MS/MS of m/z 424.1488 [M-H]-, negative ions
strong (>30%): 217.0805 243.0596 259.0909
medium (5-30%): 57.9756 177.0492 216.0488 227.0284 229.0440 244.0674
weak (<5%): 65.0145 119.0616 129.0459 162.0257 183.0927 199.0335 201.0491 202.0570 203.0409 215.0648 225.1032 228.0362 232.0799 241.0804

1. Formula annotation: C23H24FN3O2S
2. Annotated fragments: 259.0909 C14H15N2OS-, 244.0674 C13H12N2OS-, 243.0596 C13H11N2OS-, 229.0440 C12H9N2OS-, 227.0284 C12H7N2OS-, 217.0805 C12H13N2S-, 216.0488 C12H10NOS-, 177.0492 C9H9N2S-
3. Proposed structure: CCc1c(C#N)c(SCCC(=O)Nc2ccc(F)cc2)nc2c1C(=O)CC(C)(C)C2
4. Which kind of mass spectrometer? Orbitrap ID-X, MSn scans merged into one pseudo-MS2
5. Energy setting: NCE 15/20/40/60 merged
